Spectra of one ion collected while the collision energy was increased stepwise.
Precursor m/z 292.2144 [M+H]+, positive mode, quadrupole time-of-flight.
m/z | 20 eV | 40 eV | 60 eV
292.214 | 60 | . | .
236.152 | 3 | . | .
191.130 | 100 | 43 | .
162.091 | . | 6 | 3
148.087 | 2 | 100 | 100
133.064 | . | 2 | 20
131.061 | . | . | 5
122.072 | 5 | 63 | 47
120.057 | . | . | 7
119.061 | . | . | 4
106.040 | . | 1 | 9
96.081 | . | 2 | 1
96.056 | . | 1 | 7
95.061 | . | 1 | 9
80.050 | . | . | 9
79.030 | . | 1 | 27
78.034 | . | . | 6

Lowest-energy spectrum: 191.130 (C10H15N4+) on top. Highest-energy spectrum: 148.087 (C8H10N3+) on top.
Fragment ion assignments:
191.130 C10H15N4+; 148.087 C8H10N3+; 122.072 C6H8N3+; 79.030 C4H3N2+
Chemical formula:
C15H25N5O
Which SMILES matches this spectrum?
CC(C(=O)NC(C)(C)C)N1CCN(c2ncccn2)CC1
